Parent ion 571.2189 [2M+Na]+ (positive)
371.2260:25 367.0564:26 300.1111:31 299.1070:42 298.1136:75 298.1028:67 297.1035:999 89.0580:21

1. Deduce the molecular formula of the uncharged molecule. C15H18N2OS
2. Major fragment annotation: 297.1035 C15H18N2NaOS+
3. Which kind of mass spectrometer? Bruker timsTOF Pro 2
4. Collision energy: 40 eV
5. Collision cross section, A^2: 241.2
